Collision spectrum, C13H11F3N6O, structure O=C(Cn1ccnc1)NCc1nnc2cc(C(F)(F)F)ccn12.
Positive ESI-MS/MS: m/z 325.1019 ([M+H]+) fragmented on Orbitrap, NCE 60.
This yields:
81.0443 -- 542 "C4H5N2+"; 146.0209 -- 50; 164.0314 -- 255; 172.0365 -- 72; 188.0426 -- 236 "C7H5F3N3+"; 200.0426 -- 999 "C8H5F3N3+"; 201.0502 -- 54; 215.0536 -- 41 "C8H6F3N4+"
